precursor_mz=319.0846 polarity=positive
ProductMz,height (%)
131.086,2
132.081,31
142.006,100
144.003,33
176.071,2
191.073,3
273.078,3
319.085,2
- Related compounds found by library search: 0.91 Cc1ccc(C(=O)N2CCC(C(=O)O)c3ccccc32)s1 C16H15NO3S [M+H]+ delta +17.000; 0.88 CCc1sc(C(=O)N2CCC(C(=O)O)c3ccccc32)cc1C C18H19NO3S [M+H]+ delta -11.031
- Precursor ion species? [M+H]+
- Neutral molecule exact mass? 318.0771
- Formulas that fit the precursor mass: C16H15ClN2O3 (+0.6 ppm), C15H15N2O4P (+1.2 ppm), C17H18O2S2 (+7.9 ppm), C9H14N6O5S (+8.4 ppm), C13H19ClN2O3S (-10.0 ppm); 76 CHNOPSFCl formulas within 10 ppm
- Proposed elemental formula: C16H15ClN2O3
- Precursor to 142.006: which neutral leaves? C10H11NO2
- Suggested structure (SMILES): C1c2ccccc2CC(C(=O)O)N1C(=O)c1cc(Cl)cn1C
- MS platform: Bruker timsTOF Pro 2
- Energy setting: 20 eV
- Collision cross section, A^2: 170.1
